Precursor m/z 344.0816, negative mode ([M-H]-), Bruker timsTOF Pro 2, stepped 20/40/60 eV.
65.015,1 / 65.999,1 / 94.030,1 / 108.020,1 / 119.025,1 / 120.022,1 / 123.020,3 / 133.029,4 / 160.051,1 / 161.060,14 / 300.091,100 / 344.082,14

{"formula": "C17H16ClN3O3", "smiles": "CC(c1ccccc1Cl)N(C(=O)c1cnc(C(=O)O)cn1)C1CC1"}
